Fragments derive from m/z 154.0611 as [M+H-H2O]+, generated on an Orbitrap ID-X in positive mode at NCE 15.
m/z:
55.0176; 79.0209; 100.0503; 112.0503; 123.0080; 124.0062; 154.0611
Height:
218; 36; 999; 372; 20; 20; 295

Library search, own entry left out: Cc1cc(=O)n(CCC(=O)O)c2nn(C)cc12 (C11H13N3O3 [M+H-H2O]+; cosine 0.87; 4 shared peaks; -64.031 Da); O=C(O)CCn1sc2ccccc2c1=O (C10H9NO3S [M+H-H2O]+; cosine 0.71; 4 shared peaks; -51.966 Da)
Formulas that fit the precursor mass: C6H9N3O3 (0.0 ppm), C4H11F2N3S (+1.2 ppm)
Formula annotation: C6H9N3O3
Notes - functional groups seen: carboxylic acid
Tentative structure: c1(=O)n(C)cnn1CCC(=O)O
